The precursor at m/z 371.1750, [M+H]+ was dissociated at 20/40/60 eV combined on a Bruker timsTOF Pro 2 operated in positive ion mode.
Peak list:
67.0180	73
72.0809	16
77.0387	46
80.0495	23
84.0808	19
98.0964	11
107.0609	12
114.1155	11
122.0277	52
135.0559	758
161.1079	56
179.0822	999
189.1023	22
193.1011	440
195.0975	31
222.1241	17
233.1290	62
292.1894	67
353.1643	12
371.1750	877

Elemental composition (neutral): C16H26N4O4S. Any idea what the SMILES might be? CC1Cc2c(C(=O)N3CCN(S(C)(=O)=O)C(C)(C)C3)n[nH]c2C(C)O1.
